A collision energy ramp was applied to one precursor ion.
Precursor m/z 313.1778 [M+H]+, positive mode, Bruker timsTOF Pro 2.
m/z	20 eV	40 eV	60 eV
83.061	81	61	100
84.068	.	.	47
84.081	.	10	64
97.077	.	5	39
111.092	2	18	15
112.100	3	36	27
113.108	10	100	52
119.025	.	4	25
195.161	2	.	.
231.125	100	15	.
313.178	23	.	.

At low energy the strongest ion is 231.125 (C12H15N4O+), but at high energy 83.061 (C4H7N2+) outgrows it.
fragments	231.125 C12H15N4O+; 119.025 C6H3N2O+; 113.108 C6H13N2+; 112.100 C6H12N2+; 111.092 C6H11N2+; 97.077 C5H9N2+; 84.081 C5H10N+; 84.068 C4H8N2+
formula	C16H20N6O
name	5-[4-ethyl-3-(1-methyl-1H-imidazol-2-yl)piperazine-1-carbonyl]-1H-pyrrole-3-carbonitrile
smiles	CCN1CCN(C(=O)c2cc(C#N)c[nH]2)CC1c1nccn1C
